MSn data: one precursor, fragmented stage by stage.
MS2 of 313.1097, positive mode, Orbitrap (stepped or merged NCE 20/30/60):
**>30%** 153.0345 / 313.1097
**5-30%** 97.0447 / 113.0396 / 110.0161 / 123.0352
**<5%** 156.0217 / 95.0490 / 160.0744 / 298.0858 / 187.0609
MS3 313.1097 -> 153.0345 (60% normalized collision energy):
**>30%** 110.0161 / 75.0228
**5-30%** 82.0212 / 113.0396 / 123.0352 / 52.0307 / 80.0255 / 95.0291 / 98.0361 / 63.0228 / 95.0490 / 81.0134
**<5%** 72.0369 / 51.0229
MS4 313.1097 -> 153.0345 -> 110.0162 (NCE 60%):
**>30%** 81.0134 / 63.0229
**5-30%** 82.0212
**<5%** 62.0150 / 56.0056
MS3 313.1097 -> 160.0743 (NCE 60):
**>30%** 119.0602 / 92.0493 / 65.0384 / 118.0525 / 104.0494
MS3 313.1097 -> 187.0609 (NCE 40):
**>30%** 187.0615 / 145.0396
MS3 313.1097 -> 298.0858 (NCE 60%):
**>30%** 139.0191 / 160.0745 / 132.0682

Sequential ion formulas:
C16H14FN4O2+ -(C8H8N4)-> C8H6FO2+ -(C2H3O)-> C6H3FO+
C16H14FN4O2+ -(C8H6FO2)-> C8H8N4+
C16H14FN4O2+ -(C7H7FO)-> C9H7N4O+
C16H14FN4O2+ -(CH3)-> C15H11FN4O2+
- What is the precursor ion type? [M+H]+
- Identify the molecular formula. C16H13FN4O2
- Which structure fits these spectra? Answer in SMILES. COc1ccc(F)cc1C(=O)Nc1cccc(-c2ncn[nH]2)c1
